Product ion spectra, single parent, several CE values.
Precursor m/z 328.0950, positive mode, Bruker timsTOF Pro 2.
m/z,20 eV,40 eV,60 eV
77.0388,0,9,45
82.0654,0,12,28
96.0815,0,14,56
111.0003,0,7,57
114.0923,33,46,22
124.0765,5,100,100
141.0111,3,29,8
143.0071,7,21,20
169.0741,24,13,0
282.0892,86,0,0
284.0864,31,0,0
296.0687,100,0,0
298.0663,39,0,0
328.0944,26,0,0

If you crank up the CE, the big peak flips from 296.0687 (C14H15ClNO4+) to 124.0765 (C7H10NO+).
{"adduct": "[M+H]+", "fragments": "296.0687 C14H15ClNO4+; 282.0892 C14H17ClNO3+; 169.0741 C8H11NO3+; 141.0111 C7H6ClO+; 124.0765 C7H10NO+; 114.0923 C6H12NO+; 111.0003 C6H4Cl+; 96.0815 C6H10N+", "formula": "C15H18ClNO5", "smiles": "C1(COC)(C(=O)O)CCCN1C(=O)COc1ccccc1Cl"}
